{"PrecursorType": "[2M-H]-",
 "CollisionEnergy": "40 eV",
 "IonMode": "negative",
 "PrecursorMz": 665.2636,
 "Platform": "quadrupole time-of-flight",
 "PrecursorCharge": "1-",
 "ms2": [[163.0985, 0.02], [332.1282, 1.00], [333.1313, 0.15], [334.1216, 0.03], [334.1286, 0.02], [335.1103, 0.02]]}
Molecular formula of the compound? C16H20ClN5O
Which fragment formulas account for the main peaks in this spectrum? 332.1282 C16H19ClN5O-
Top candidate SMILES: O=C(CN1CCCCC1c1nc[nH]n1)NCc1ccc(Cl)cc1
